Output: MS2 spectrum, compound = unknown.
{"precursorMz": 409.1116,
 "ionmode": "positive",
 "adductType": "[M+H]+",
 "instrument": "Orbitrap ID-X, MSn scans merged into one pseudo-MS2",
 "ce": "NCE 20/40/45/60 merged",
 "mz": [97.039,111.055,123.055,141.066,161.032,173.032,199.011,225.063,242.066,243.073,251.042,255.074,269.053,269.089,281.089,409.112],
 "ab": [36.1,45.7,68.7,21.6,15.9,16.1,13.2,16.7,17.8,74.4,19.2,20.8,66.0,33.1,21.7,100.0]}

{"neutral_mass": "408.1045", "precursor_ion": "C18H16F3N4O4+", "fragments": "281.089 C14H12F3N2O+, 269.089 C13H12F3N2O+, 269.053 C12H8F3N2O2+, 255.074 C12H10F3N2O+, 141.066 C6H9N2O2+, 123.055 C6H7N2O+, 111.055 C5H7N2O+, 97.039 C4H5N2O+", "formula": "C18H15F3N4O4", "rdbe": "12", "groups": "ketone, aniline nitrogen, carbamate, benzene ring, aryl fluoride", "smiles": "O=C1C=CN(c2c(F)cc(N3CC(CNc4ccon4)OC3=O)c(F)c2F)CC1", "name": "Contezolid"}
